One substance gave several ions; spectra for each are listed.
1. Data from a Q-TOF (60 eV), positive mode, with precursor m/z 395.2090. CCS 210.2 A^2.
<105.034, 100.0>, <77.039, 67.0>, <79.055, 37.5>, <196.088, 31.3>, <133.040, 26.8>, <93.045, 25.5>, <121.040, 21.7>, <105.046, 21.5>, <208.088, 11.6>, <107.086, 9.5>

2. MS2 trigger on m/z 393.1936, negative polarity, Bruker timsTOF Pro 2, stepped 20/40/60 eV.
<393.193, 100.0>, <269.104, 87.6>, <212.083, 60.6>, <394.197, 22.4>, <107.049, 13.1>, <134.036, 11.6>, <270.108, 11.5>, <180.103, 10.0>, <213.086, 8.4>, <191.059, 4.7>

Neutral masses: 394.2017 from 395.2090 as [M+H]+; 394.2009 from 393.1936 as [M-H]-.
{"formula": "C22H26N4O3", "fragments": "from the [M-H]- precursor, 269.104 C14H13N4O2-, 212.083 C12H10N3O-, 180.103 C10H14NO2-, 134.036 C6H4N3O-, 107.049 C7H7O-", "smiles": "O=C(CCC1CCCC1)NCC(=O)Nc1ccc(NC(=O)c2ccccc2)nc1"}
